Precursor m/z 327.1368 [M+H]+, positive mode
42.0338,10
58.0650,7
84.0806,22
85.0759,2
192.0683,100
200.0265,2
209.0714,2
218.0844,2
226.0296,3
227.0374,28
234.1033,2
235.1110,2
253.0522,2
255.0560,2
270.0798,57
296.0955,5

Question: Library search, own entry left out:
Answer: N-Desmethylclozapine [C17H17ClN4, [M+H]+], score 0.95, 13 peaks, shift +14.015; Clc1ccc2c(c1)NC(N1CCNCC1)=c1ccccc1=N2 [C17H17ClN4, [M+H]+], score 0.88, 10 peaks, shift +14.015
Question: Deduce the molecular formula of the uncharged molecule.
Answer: C18H19ClN4
Question: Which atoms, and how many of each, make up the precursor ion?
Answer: C18H20ClN4+
Question: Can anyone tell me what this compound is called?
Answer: clozapine
Question: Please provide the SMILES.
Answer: CN1CCN(C2=Nc3cc(Cl)ccc3Nc3ccccc32)CC1
Question: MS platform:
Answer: Orbitrap ID-X
Question: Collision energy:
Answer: 60% (normalized)
